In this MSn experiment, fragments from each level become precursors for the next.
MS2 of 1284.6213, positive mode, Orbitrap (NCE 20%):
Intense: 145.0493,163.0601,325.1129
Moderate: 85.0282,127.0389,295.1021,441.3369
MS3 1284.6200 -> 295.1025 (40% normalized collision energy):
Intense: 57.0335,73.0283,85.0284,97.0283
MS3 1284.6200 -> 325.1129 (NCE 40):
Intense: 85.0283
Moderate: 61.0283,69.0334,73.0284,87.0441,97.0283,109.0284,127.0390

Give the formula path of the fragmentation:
C59H98NO29+ -(C48H79NO20)-> C11H19O9+
C59H98NO29+ -(C47H77NO19)-> C12H21O10+
Question: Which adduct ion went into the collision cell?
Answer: [M+NH4]+
Question: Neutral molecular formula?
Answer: C59H94O29
Question: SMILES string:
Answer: CC1(C)CCC2(C(=O)OC3OC(COC4OC(CO)C(O)C(O)C4OC4OC(CO)C(O)C(O)C4O)C(O)C(OC4OC(CO)C(O)C(O)C4O)C3O)CCC3(C)C(=CCC4C5(C)CCC(OC6OCC(O)C(O)C6O)C(C)(C(=O)O)C5CCC43C)C2C1
Question: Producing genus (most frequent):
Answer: Dianthus
